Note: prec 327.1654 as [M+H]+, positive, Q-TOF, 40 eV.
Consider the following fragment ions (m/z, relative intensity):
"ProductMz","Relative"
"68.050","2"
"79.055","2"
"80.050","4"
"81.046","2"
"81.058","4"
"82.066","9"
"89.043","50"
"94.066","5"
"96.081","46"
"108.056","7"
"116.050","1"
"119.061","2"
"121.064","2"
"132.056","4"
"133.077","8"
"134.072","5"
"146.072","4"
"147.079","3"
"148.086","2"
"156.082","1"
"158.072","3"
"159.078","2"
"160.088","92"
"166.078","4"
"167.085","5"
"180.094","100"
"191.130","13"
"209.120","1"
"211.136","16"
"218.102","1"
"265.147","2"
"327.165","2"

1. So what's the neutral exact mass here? 326.1577
2. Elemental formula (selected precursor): C15H24FN4OS+
3. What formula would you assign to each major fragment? 180.094 C9H11FN3+, 96.081 C6H10N+, 89.043 C4H9S+
4. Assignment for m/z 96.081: C6H10N+
5. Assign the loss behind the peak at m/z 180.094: C6H13NOS
6. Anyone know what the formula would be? C15H23FN4OS
7. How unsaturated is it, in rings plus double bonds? 6
8. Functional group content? amide; aniline nitrogen; thioether; pyrrolidine; pyrimidine
9. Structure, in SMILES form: CCC(SC)C(=O)N(C)CC1CC(F)CN1c1ccncn1
